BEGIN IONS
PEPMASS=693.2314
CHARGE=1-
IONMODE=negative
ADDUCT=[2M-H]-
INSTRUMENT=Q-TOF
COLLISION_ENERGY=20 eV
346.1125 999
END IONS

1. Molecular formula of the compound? C18H21NO4S
2. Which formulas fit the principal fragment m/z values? 346.1125 C18H20NO4S-
